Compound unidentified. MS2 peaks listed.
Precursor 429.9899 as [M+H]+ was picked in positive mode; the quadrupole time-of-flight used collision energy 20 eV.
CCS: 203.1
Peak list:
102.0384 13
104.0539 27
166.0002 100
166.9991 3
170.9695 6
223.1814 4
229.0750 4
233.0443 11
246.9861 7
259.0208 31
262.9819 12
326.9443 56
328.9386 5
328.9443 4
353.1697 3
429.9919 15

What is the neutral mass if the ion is [M+H]+? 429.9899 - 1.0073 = 428.9826 Da.
Elemental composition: C15H16BrN3O3S2, +2.3 ppm, RDBE 9.
Diagnostic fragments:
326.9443 C11H8BrN2O3S+, loss of C4H9NS
262.9819 C11H8BrN2O+, loss of C4H9NO2S2
259.0208 C9H11N2O3S2+, loss of C6H6BrN
166.0002 C4H8NO2S2+, loss of C11H9BrN2O
104.0539 C4H10NS+, loss of C11H7BrN2O3S
102.0384 C4H8NS+, loss of C11H9BrN2O3S
Result: N-(4-bromophenyl)-4-(thiomorpholine-4-sulfonyl)-1H-pyrrole-2-carboxamide | C15H16BrN3O3S2 | O=C(Nc1ccc(Br)cc1)c1cc(S(=O)(=O)N2CCSCC2)c[nH]1
